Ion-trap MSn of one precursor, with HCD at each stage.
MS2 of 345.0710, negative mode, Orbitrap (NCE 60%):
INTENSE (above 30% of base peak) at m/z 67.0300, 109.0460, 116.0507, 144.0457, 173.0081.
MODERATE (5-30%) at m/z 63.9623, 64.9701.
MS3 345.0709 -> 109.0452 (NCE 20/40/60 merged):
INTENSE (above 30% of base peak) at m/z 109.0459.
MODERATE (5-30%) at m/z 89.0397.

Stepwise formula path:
C17H14FN2O3S- -(C10H8N2O3S)-> C7H6F-
1. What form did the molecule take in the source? [M-H]-
2. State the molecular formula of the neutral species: C17H15FN2O3S
3. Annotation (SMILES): c1(-c2ccco2)ncccc1CNS(=O)(=O)c1ccc(F)cc1C
